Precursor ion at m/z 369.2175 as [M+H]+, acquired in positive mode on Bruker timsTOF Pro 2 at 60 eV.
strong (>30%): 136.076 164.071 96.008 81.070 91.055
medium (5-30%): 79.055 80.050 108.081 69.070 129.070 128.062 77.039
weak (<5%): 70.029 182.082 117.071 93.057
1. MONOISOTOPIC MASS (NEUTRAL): 368.2100
2. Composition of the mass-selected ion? C22H29N2O3+
3. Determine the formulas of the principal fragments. 164.071 C9H10NO2+; 136.076 C8H10NO+; 96.008 C4H2NO2+
4. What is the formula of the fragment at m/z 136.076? C8H10NO+
5. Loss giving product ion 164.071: C13H19NO
6. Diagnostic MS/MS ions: 91.055 = benzyl/tropylium, 77.039 = phenyl
7. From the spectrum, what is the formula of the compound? C22H28N2O3
8. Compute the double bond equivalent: 10
9. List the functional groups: amide; alcohol; benzene ring; piperidine
10. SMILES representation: O=C(c1coc(C2CCCC2)n1)N1CCC(CO)(Cc2ccccc2)CC1
